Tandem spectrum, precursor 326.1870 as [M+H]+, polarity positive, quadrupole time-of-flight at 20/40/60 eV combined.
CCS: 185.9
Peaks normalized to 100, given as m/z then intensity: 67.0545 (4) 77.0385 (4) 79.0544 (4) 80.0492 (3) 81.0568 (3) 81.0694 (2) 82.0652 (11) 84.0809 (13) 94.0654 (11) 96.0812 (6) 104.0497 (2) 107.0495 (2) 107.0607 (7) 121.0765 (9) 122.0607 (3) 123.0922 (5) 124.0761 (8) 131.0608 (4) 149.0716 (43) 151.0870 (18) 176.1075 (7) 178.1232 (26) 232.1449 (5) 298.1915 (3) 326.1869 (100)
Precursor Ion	C19H24N3O2+
Fragments	178.1232 C11H16NO+; 151.0870 C8H11N2O+; 149.0716 C8H9N2O+
Diagnostic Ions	84.0809 = tetrahydropyridinium (piperidine type)
Formula	C19H23N3O2
Rdbe	10
Smiles	CC(C)c1ncncc1C(=O)N1CCC(Oc2ccccc2)CC1
Name	5-(4-phenoxypiperidine-1-carbonyl)-4-(propan-2-yl)pyrimidine
